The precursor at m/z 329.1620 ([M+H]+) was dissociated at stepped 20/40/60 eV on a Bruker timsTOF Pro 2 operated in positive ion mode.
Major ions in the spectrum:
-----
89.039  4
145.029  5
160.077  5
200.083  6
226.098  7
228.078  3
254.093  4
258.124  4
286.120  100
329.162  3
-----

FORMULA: C17H20N4O3
SMILES: COCCn1ccc(NC(=O)C2CN(C)C(=O)c3ccccc32)n1
NAME: N-[1-(2-methoxyethyl)-1H-pyrazol-3-yl]-2-methyl-1-oxo-1,2,3,4-tetrahydroisoquinoline-4-carboxamide
